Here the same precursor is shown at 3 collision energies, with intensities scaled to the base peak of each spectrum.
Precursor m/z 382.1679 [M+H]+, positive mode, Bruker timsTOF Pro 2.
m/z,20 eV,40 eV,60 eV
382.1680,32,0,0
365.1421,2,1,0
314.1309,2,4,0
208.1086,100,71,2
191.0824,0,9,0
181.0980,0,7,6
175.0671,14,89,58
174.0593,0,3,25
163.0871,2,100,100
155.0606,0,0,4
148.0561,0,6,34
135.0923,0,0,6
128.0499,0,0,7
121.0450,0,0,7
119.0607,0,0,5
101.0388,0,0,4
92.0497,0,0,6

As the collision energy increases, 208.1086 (C10H14N3O2+) gives way to 163.0871 (C9H11N2O+) as the dominant ion.
Fragments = 208.1086 C10H14N3O2+; 175.0671 C10H8FN2+; 174.0593 C10H7FN2+; 163.0871 C9H11N2O+
Formula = C20H20FN5O2
Smiles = O=C(NC(c1ccc(F)cc1)c1ncc[nH]1)c1cc(N2CCOCC2)ccn1
